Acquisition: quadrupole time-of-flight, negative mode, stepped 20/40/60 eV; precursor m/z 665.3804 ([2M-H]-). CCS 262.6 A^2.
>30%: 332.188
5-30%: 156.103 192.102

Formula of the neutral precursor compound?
C19H27NO4
Equivalents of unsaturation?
7
Report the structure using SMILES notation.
Cc1cccc(CC(CNC(=O)CCC2CCOCC2)C(=O)O)c1
